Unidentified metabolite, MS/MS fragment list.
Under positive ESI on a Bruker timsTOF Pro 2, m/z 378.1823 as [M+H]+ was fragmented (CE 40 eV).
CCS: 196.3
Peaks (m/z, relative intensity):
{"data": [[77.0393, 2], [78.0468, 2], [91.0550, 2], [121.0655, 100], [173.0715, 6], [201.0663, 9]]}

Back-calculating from [M+H]+, 378.1823 - 1.0073 yields a neutral mass of 377.1750 Da.
Exam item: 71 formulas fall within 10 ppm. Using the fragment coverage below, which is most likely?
C19H24FN3O4 -0.2 ppm, 100%
C15H23N9OS +1.1 ppm, 100%
C22H23N3O3 +2.9 ppm, 100%
Parsimony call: C22H23N3O3 (+2.9 ppm, RDBE 13) beats C19H24FN3O4, which covers the fragments equally but needs more heteroatom kinds.
Candidate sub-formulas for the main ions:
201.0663 C11H9N2O2+, loss of C11H15NO
173.0715 C10H9N2O+, loss of C12H15NO2
121.0655 C8H9O+, loss of C14H15N3O2; methoxybenzyl
Which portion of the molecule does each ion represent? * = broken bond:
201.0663 *C(=O)CCc1nc2ccccc2c(=O)[nH]1
173.0715 *CCc1nc2ccccc2c(=O)[nH]1
121.0655 *Cc1ccc(OC)cc1
The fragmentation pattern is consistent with C=CCN(Cc1ccc(OC)cc1)C(=O)CCc1nc2ccccc2c(=O)[nH]1, formula C22H23N3O3.
Alternative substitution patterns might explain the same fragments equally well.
